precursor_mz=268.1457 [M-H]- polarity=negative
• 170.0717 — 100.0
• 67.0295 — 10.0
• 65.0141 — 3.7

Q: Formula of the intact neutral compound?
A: C16H19N3O
Q: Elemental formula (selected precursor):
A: C16H18N3O-
Q: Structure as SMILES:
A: OC1CCCCC1Nc1ccnc(-c2ccccc2)n1
Q: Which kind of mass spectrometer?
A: Orbitrap ID-X
Q: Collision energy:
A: 60% (normalized)
